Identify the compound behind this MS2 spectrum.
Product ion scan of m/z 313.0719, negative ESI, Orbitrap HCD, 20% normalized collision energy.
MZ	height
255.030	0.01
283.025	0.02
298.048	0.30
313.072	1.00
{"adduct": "[M-H]-", "neutral_mass": "314.0790", "fragments": "298.048 C16H10O6-", "neutral_losses": "CH3 (a methyl radical) to 298.048", "formula": "C17H14O6", "rdbe": "11", "smiles": "COc1ccc(-c2oc3cc(O)cc(O)c3c(=O)c2OC)cc1", "name": "Ermanin", "reported_from": "Tanacetum microphyllum, Agnorhiza bolanderi, Zingiber zerumbet, Zingiber ottensii, among others"}
